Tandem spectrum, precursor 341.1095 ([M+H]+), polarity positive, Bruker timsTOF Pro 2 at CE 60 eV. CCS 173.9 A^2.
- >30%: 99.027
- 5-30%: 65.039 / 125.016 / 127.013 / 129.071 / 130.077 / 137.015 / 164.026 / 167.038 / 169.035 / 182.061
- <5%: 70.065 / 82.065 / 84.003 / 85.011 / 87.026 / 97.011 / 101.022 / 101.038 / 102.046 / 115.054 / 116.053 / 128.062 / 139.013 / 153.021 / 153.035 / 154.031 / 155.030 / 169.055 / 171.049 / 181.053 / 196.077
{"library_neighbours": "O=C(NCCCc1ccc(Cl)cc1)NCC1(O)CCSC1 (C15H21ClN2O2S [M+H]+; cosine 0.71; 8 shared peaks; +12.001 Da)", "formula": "C16H21ClN2O2S", "fragments": "167.038 C8H8ClN2+; 164.026 C9H7ClN+; 137.015 C8H6Cl+; 130.077 C10H10+; 129.071 C10H9+; 125.016 C7H6Cl+; 99.027 C5H7S+; 65.039 C5H5+", "smiles": "O=C(NCC1(O)CCSC1)NCC1(c2ccc(Cl)cc2)CC1"}
